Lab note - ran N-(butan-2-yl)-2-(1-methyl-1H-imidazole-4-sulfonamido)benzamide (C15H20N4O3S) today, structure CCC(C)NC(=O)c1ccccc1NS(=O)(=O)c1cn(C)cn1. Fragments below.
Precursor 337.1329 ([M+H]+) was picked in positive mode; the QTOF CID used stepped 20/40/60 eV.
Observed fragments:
large (>30%): 200.082; 264.044 [C11H10N3O3S+]. medium (5-30%): 104.050 [C7H6N+]; 119.037; 119.061 [C7H7N2+]; 120.045 [C7H6NO+]; 131.061 [C8H7N2+]; 132.045; 159.055 [C9H7N2O+]; 185.058; 199.075; 337.133 [C15H21N4O3S+].
